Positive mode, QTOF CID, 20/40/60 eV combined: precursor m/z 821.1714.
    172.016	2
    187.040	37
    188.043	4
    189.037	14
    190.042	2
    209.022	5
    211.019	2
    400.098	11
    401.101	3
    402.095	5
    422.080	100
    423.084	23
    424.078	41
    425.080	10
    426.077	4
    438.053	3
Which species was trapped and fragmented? [2M+Na]+
Computed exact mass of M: 399.0907
What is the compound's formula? C18H22ClNO5S
Unsaturation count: 8
Tentative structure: COc1cc(NS(=O)(=O)c2cc(C(C)C)ccc2OC)c(OC)cc1Cl
